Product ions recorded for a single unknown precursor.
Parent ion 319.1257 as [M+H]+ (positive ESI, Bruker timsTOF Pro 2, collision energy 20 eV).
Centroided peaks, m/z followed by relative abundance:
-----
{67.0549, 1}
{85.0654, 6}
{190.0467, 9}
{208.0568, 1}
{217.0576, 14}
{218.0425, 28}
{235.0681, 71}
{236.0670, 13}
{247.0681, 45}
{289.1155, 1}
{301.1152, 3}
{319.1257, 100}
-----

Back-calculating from [M+H]+, 319.1257 - 1.0073 yields a neutral mass of 318.1184 Da.
56 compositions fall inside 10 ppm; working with C17H16F2N2O2 (+1.4 ppm; RDBE 10).
Major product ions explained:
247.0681 C13H9F2N2O+, loss of C4H8O
235.0681 C12H9F2N2O+, loss of C5H8O
218.0425 C12H6F2NO+, loss of C5H11NO
217.0576 C12H7F2N2+, loss of C5H10O2
190.0467 C11H6F2N+, loss of C6H11NO2
85.0654 C5H9O+, loss of C12H8F2N2O
Possible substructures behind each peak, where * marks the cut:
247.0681 *C(*)NC(=O)c1ccc(-c2cc(F)ccc2F)cn1
235.0681 *NC(=O)c1ccc(-c2cc(F)ccc2F)cn1
218.0425 *C(=O)c1ccc(-c2cc(F)ccc2F)cn1
190.0467 *c1ccc(-c2cc(F)ccc2F)cn1
The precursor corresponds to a C17H16F2N2O2 species with structure O=C(NC1CCOCC1)c1ccc(-c2cc(F)ccc2F)cn1.
